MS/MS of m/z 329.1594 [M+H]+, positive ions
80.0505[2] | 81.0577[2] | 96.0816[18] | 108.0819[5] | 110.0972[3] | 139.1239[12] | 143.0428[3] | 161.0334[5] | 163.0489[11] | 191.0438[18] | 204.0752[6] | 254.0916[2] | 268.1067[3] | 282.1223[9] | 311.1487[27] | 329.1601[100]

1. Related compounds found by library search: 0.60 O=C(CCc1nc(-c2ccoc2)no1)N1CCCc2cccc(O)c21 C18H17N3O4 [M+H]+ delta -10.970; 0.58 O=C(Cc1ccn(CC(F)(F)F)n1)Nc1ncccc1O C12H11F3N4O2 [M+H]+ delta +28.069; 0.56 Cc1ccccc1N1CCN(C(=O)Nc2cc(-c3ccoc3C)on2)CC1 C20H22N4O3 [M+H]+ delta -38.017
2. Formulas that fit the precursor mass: C12H20F4N4O2 (-0.4 ppm), C15H19F3N4O (+3.1 ppm), C11H26FN4O2PS (+7.0 ppm), C20H24O2S (+7.4 ppm), C12H28N2O4S2 (+9.4 ppm); 46 CHNOPSFCl formulas within 10 ppm
3. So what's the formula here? C15H19F3N4O
4. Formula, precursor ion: C15H20F3N4O+
5. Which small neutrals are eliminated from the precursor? H2O (water) to 311.1487
6. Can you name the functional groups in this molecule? amide, secondary amine, pyrrolidine, pyrimidine, trifluoromethyl
7. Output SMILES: Cc1cc(C(F)(F)F)nc(C(=O)N2CC3(C)CNCC3(C)C2)n1
8. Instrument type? Bruker timsTOF Pro 2
9. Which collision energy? 20/40/60 eV combined
10. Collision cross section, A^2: 169.1
